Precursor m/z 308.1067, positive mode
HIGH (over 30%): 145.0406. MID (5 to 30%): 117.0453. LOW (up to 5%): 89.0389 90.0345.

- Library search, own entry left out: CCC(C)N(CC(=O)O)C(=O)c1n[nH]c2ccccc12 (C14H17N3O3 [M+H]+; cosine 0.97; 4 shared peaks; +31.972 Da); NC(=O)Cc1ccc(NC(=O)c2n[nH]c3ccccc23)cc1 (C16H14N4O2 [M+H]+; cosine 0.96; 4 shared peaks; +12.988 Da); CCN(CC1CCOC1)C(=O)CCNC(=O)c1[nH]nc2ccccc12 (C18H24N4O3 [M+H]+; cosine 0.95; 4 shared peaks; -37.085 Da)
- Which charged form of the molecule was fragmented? [M+H]+
- Elemental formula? C14H17N3O3S
- Ion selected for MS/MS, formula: C14H18N3O3S+
- Assign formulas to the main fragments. 145.0406 C8H5N2O+; 117.0453 C7H5N2+
- From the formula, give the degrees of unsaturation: 8
- Substructures: amide; sulfone; benzene ring; pyrazole
- Which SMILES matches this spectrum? CC1(C)CN(C(=O)c2n[nH]c3ccccc23)CCS1(=O)=O
- Instrument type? Bruker timsTOF Pro 2
- Energy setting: 40 eV
- CCS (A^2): 168.5
